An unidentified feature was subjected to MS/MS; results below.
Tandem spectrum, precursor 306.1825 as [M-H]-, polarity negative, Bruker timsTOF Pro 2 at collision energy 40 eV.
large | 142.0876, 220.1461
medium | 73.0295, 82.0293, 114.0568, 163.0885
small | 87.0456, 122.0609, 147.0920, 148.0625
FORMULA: C16H25N3O3
SMILES: C1CC1N(CC(C)C(=O)O)C(=O)C(C)c1c(C)nn(C)c1C
